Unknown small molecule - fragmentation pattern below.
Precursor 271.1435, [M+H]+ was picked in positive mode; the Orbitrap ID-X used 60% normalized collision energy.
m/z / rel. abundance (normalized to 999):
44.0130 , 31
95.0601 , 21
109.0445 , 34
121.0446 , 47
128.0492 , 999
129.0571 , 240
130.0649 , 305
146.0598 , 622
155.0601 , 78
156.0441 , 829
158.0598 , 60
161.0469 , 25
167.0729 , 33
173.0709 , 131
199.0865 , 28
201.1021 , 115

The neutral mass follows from [M+H]+ as 271.1435 - 1.0073 = 270.1362 Da.
Considering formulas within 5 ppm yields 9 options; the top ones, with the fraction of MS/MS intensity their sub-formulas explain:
C16H18N2O2 -2.2 ppm, 98%
C7H20FN6O2P -2.6 ppm, 91%
C9H15FN8O +3.5 ppm, 72%
Fragment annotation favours C16H18N2O2, with a -2.2 ppm error and RDBE of 9.
Peak-by-peak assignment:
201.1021 C12H13N2O+, loss of C4H6O
173.0709 C10H9N2O+, loss of C6H10O
158.0598 C10H8NO+, loss of C6H11NO
156.0441 C10H6NO+, loss of C6H13NO
155.0601 C10H7N2+, loss of C6H12O2
130.0649 C9H8N+, loss of C7H11NO2
129.0571 C9H7N+, loss of C7H12NO2
128.0492 C9H6N+, loss of C7H13NO2
Everything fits CCN(C(=O)c1ccc2cccnc2c1)C1CCOC1, a C16H18N2O2 molecule.
